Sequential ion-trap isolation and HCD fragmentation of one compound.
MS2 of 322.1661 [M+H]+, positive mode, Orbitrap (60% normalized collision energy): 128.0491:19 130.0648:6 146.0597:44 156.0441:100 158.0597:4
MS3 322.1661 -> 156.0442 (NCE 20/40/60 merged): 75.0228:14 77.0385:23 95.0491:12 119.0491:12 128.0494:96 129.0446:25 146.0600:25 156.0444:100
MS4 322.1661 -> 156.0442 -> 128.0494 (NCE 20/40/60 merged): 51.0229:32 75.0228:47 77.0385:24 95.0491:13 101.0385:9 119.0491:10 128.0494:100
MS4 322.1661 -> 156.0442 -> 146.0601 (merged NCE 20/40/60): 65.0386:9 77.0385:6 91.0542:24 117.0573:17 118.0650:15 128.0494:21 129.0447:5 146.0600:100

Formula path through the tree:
C18H20N5O+ -(C8H14N4)-> C10H6NO+ -(CO)-> C9H6N+
Q: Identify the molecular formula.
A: C18H19N5O
Q: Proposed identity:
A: 6-[4-(5-METHYL-4H-1,2,4-TRIAZOL-3-YL)PIPERIDINE-1-CARBONYL]QUINOLINE
Q: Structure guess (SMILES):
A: Cc1nc(C2CCN(C(=O)c3ccc4ncccc4c3)CC2)n[nH]1
